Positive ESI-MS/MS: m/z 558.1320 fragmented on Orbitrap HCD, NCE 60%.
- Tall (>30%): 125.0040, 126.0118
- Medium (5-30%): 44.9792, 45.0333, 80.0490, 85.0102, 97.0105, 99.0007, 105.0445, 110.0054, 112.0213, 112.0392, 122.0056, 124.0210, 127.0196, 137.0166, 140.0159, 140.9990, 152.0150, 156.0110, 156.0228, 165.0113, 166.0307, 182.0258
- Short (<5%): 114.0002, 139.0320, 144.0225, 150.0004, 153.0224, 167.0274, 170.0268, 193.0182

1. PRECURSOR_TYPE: [M+H]+
2. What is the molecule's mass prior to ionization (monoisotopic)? 557.1250
3. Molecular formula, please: C21H27N5O9S2
4. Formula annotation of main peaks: 166.0307 C6H6N4S+; 156.0110 C6H6NO2S+; 140.9990 C4H3N3OS+; 127.0196 C4H5N3S+; 126.0118 C4H4N3S+; 125.0040 C4H3N3S+; 112.0213 C5H6NS+; 45.0333 C2H5O+
5. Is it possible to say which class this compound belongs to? Organoheterocyclic compounds > Lactams > Beta lactams
6. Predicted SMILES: COCC1=C(C(=O)OC(C)OC(=O)OC(C)C)N2C(=O)C(NC(=O)C(=NOC)c3csc(N)n3)C2SC1
7. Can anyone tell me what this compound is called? cefpodoxime proxetil
